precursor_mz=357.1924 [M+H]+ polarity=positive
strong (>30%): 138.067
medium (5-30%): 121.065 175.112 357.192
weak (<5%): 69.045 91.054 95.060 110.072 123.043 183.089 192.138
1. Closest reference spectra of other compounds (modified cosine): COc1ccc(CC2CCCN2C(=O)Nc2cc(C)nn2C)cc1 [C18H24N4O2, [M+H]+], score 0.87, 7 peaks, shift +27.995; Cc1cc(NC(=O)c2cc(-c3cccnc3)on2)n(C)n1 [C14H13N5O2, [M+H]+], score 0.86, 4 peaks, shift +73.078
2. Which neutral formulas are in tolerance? C19H24N4O3 (+0.8 ppm), C12H30ClN6O2P (-1.4 ppm), C11H25FN6O6 (+8.9 ppm); 51 CHNOPSFCl formulas within 10 ppm
3. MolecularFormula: C19H24N4O3
4. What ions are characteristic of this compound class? 91.054 = benzyl/tropylium
5. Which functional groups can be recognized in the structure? amide, methoxy, benzene ring, pyrazole
6. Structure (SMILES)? COc1cccc(CC(NC(=O)C(=O)Nc2cc(C)nn2C)C2CC2)c1
7. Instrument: Bruker timsTOF Pro 2
8. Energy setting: stepped 20/40/60 eV
9. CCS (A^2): 193.2
